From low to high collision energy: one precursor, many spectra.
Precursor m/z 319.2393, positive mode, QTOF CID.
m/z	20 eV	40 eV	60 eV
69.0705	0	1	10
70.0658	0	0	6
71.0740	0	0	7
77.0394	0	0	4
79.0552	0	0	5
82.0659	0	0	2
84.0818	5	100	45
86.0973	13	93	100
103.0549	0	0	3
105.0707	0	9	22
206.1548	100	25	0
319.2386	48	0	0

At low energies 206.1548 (C13H20NO+) dominates the spectrum; 86.0973 (C5H12N+) does so at high energies.
What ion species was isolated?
[M+H]+
Fragmentation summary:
206.1548 C13H20NO+; 105.0707 C8H9+; 86.0973 C5H12N+; 84.0818 C5H10N+; 69.0705 C5H9+
Composition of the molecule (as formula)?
C19H30N2O2
Structure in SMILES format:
CC(C)(C)C(N)C(=O)N1CCC(OCCc2ccccc2)CC1
